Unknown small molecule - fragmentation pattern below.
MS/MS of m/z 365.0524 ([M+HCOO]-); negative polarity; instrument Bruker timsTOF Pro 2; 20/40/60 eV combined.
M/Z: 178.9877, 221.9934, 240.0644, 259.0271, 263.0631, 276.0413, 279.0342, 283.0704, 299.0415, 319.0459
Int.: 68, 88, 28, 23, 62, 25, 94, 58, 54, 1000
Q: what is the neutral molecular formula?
C13H12ClF3N2O2
rdbe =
7
Give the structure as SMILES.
NC(=O)C1CCN(C(=O)c2cc(Cl)cc(C(F)(F)F)c2)C1
